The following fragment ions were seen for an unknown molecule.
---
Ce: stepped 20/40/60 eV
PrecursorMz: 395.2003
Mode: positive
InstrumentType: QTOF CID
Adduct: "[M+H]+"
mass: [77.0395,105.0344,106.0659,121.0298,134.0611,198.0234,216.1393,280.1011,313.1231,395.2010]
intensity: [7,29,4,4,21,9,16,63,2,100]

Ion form [M+H]+; neutral M computed as 395.2003 - 1.0073 = 394.1930.
Elemental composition C20H30N2O4S (+1.0 ppm, RDBE 7), picked from 87 formulas within 10 ppm.
Peak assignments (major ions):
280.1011 C14H18NO3S+, loss of C6H13NO
198.0234 C8H8NO3S+, loss of C12H23NO
134.0611 C8H8NO+, loss of C12H23NO3S
105.0344 C7H5O+, loss of C13H26N2O3S; benzoyl
77.0395 C6H5+, loss of C14H26N2O4S; phenyl
Fragmentation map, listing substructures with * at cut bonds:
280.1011 *C(=O)c1ccc(S(=O)(=O)N(C)C2CCCCC2)cc1
198.0234 *C(=O)c1ccc(S(=O)(=O)N(*)C)cc1
105.0344 *C(=O)c1ccc(*)cc1
77.0395 *c1ccc(*)cc1
What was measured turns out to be C1CCCCC1N(C)S(=O)(=O)c1ccc(C(=O)N2CCCOC(C)C2)cc1, i.e. C20H30N2O4S.
